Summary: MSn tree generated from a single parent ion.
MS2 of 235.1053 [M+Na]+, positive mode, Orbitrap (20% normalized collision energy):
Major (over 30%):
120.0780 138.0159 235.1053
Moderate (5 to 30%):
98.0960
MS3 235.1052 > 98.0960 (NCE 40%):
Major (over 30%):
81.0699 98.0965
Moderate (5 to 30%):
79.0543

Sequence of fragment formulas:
C10H16N2NaO3+ -(C4H4NNaO3)-> C6H12N+
1. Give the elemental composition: C10H16N2O3
2. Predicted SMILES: CC(NC(=O)N1CC2CCC1C2)C(=O)O
